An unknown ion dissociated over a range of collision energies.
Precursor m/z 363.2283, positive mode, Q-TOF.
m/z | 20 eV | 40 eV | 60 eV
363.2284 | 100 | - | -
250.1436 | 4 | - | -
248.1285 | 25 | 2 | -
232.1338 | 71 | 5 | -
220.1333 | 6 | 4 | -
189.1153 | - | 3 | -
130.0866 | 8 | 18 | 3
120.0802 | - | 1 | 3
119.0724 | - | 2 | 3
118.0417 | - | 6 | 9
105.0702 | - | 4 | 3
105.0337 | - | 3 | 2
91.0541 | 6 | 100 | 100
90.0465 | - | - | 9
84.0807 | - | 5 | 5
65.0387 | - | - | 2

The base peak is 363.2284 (C20H31N2O4+) when the collision energy is low and 91.0541 (C7H7+) when it is high.
Question: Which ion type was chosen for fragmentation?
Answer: [M+H]+
Question: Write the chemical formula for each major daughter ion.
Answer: 248.1285 C14H18NO3+, 232.1338 C14H18NO2+, 130.0866 C6H12NO2+, 91.0541 C7H7+
Question: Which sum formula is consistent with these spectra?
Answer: C20H30N2O4
Question: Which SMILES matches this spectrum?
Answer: CCC(C)N(CC(=O)O)C(=O)c1ccc(CN2CC(C)OC(C)C2)cc1
